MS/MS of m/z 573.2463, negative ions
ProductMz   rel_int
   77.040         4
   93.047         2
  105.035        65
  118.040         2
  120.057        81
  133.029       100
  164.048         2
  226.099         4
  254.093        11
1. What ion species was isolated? [2M-H]-
2. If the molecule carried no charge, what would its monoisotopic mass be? 287.1270
3. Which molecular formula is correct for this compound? C15H17N3O3
4. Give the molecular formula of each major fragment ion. 133.029 C8H5O2-, 120.057 C6H6N3-, 105.035 C7H5O-
5. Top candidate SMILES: COC(C(=O)N1CCc2[nH]ncc2C1)c1ccc(O)cc1
6. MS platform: Bruker timsTOF Pro 2
7. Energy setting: 60 eV
8. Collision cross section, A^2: 229.2
